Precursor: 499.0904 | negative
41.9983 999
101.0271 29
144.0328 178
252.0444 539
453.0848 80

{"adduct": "[M+HCOO]-", "formula": "C19H17F3N4O4S", "neutral_losses": "CH2O2 (formic acid from the adduct) to 453.0848", "diagnostic_ions": "41.9983 = cyanate", "groups": "amide; sulfonamide; benzene ring; trifluoromethyl", "name": "5-[4-(DIMETHYLSULFAMOYL)PHENYL]-N-{[4-(TRIFLUOROMETHYL)PHENYL]METHYL}-1,3,4-OXADIAZOLE-2-CARBOXAMIDE", "smiles": "n1nc(C(=O)NCc2ccc(C(F)(F)F)cc2)oc1-c1ccc(S(=O)(=O)N(C)C)cc1", "instrument": "Orbitrap ID-X, MSn scans merged into one pseudo-MS2", "collision_energy": "stepped or merged NCE 15/20/40/60"}
